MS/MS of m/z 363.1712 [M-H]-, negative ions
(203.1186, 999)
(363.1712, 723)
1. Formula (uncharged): C22H24N2O3
2. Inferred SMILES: O=C(Nc1ccccc1)C1CCN(C(=O)Cc2ccc3c(c2)CCO3)CC1
3. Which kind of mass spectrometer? Bruker timsTOF Pro 2
4. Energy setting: 20 eV
5. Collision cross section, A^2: 191.9
